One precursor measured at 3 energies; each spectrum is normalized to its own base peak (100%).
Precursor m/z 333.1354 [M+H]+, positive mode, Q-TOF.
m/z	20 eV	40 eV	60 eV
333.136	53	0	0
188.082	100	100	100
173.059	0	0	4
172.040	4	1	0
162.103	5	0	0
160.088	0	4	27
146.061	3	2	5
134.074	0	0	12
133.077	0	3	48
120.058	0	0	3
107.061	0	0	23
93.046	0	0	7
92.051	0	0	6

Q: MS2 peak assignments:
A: 188.082 C10H10N3O+, 160.088 C9H10N3+
Q: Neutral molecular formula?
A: C19H16N4O2
Q: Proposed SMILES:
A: Cc1cc(C)n2nc(C)c(C(=O)Oc3ccc4ccncc4c3)c2n1
